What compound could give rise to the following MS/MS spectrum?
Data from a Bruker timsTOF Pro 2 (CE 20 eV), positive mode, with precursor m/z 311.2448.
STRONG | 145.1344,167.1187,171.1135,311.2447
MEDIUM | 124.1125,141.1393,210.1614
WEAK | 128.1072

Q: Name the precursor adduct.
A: [M+H]+
Q: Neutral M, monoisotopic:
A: 310.2369
Q: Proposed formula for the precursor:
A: C16H31N4O2+
Q: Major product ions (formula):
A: 210.1614 C11H20N3O+, 171.1135 C8H15N2O2+, 167.1187 C9H15N2O+, 145.1344 C7H17N2O+, 141.1393 C8H17N2+, 128.1072 C7H14NO+, 124.1125 C8H14N+
Q: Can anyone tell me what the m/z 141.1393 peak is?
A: C8H17N2+
Q: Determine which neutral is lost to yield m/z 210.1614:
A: C5H11NO
Q: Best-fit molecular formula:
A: C16H30N4O2
Q: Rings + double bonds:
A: 4
Q: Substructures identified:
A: tertiary amine, urea, piperidine
Q: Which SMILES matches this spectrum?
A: C=CCN1CCC(NC(=O)NCCN2CCCOCC2)CC1
